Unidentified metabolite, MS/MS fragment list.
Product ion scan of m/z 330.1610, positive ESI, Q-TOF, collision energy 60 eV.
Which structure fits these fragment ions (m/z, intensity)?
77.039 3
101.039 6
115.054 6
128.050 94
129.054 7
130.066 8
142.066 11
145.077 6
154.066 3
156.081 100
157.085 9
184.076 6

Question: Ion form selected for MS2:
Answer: [M+H]+
Question: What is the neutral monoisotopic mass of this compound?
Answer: 329.1528
Question: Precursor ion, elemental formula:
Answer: C21H20N3O+
Question: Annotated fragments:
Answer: 156.081 C11H10N+, 142.066 C10H8N+, 128.050 C9H6N+
Question: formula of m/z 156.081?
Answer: C11H10N+
Question: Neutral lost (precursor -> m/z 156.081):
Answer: C10H10N2O
Question: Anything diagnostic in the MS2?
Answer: 77.039 = phenyl
Question: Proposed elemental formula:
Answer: C21H19N3O
Question: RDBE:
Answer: 14
Question: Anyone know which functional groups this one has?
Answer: amide; benzene ring; pyridine; indole
Question: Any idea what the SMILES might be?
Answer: Cc1[nH]c2ccccc2c1NC(=O)CCc1ccc2ccccc2n1
Question: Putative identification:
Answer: N-(2-methyl-1H-indol-3-yl)-3-(quinolin-2-yl)propanamide
